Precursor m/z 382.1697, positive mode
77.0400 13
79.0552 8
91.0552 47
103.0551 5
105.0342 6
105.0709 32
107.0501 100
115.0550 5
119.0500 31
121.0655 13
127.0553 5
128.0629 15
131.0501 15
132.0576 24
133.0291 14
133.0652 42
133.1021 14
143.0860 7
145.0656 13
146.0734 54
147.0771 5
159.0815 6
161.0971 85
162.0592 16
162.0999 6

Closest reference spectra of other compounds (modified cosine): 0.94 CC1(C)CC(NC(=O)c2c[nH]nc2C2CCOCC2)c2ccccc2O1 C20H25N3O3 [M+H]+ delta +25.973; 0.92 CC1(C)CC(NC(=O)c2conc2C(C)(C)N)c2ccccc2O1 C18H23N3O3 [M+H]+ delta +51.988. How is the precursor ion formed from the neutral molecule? [M+H]+. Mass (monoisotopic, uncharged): 381.1610. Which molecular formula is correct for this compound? C19H27NO5S. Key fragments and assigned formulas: 161.0971 C11H13O+, 146.0734 C10H10O+, 133.0652 C9H9O+, 132.0576 C9H8O+, 119.0500 C8H7O+, 107.0501 C7H7O+, 105.0709 C8H9+, 91.0552 C7H7+. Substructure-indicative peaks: 91.0552 = benzyl/tropylium. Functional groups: amide, sulfone, methoxy, benzene ring. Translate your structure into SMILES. COCCN(C(=O)C1CC(C)(C)Oc2ccccc21)C1CCS(=O)(=O)C1. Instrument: Bruker timsTOF Pro 2. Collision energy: 60 eV. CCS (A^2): 188.5.
